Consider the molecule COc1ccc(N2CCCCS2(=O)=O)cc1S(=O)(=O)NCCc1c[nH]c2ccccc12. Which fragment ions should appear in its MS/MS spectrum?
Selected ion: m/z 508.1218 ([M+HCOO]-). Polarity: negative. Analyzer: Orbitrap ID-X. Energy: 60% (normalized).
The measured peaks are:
strong (>30%): 63.962 255.079
medium (5-30%): 64.970 79.980 176.094 319.041
weak (<5%): 44.998 77.965 159.092 212.025 240.056
